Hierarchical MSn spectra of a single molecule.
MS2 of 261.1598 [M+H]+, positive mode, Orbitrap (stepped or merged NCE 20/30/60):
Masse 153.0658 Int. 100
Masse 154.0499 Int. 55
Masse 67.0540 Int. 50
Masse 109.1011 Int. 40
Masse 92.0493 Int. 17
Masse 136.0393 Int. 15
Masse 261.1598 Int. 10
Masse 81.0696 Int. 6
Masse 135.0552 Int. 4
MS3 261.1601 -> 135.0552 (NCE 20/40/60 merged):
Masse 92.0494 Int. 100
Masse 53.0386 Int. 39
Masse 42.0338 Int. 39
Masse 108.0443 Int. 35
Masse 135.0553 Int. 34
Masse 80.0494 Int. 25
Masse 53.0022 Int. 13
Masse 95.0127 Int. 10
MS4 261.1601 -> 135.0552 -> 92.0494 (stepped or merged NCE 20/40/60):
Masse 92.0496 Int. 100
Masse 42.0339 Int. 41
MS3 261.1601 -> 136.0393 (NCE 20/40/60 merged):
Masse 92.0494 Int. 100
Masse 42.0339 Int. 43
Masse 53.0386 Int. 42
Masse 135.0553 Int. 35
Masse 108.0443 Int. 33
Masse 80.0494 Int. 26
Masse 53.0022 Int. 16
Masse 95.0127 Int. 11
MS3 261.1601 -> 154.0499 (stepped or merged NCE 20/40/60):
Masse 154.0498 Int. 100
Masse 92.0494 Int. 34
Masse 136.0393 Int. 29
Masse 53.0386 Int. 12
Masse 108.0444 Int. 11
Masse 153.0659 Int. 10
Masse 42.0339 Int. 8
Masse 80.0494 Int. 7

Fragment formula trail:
C15H21N2O2+ -(C8H14O)-> C7H7N2O+ -(CHNO)-> C6H6N+
C15H21N2O2+ -(C8H15N)-> C7H6NO2+
What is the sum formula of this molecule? C15H20N2O2. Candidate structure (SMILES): Cn1ccc(=O)c(C(=O)NC2CCCC3(CC3)C2)c1.
